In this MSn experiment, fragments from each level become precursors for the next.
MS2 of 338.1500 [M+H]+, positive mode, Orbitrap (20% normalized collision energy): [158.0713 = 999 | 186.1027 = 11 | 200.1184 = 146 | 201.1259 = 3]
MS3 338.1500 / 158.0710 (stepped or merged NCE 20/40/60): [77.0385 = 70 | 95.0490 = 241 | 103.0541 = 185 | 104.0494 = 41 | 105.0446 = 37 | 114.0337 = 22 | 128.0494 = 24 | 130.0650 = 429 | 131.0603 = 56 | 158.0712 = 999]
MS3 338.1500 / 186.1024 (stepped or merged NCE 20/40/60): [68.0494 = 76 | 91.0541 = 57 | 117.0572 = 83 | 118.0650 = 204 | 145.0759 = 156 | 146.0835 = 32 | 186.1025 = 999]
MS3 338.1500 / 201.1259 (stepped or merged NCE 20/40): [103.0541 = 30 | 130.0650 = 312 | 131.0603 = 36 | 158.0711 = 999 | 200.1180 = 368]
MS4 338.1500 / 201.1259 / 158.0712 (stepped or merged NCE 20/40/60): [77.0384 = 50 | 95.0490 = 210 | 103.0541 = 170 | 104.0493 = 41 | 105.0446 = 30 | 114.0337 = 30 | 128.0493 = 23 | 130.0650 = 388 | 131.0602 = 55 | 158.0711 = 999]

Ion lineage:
C19H20N3O3+, minus C10H12O3 gives C9H8N3+
C19H20N3O3+, minus C8H8O3 gives C11H12N3+
C19H20N3O3+, minus C7H5O3 gives C12H15N3+, minus C3H7 gives C9H8N3+
FORMULA	C19H19N3O3
SMILES	O(Cc1cccnc1-c1ccnn1C(C)C)c1cccc(O)c1C=O
NAME	Voxelotor
